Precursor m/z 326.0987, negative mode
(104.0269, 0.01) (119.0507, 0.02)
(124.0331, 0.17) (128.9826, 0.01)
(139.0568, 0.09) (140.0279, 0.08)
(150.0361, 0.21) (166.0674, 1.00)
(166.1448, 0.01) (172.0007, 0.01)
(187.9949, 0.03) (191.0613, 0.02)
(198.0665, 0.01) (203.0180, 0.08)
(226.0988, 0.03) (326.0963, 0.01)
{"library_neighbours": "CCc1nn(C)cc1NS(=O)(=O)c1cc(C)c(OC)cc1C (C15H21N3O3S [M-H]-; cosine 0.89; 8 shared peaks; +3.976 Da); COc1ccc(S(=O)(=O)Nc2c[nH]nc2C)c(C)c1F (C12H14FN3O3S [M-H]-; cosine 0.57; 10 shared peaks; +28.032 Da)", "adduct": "[M-H]-", "neutral_mass": "327.1053", "candidate_formulas": "C14H16ClF2N5 (-0.8 ppm), C14H18FN3O3S (+2.1 ppm), C22H17NS (-6.7 ppm), C11H20Cl2FN5O (+9.4 ppm); 57 CHNOPSFCl formulas within 10 ppm", "formula": "C14H18FN3O3S", "fragments": "203.0180 C8H8FO3S-, 140.0279 C5H6N3S-, 139.0568 C8H8FO-", "rdbe": "7", "smiles": "CCc1nn(C)cc1NS(=O)(=O)c1ccc(OC)c(F)c1C", "instrument": "Bruker timsTOF Pro 2", "collision_energy": "40 eV", "ccs": "174.6"}
